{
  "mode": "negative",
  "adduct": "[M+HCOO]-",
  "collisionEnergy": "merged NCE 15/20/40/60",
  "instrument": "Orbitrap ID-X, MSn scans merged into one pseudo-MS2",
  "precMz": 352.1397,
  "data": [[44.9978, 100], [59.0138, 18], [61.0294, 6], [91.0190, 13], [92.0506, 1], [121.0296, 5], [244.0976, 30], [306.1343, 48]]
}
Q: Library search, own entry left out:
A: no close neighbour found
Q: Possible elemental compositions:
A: C16H21NO5 (-1.5 ppm), C17H22FNOS (+2.9 ppm), C9H21N7O3S (-3.8 ppm); 11 CHNOPSFCl formulas within 5 ppm
Q: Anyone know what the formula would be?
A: C16H21NO5
Q: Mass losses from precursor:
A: CH2O2 (formic acid from the adduct) to 306.1343
Q: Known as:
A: N-((1-(2-hydroxyethoxy)cyclopentyl)methyl)benzo[d][1,3]dioxole-5-carboxamide
Q: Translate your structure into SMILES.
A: O=C(NCC1(OCCO)CCCC1)c1ccc2c(c1)OCO2
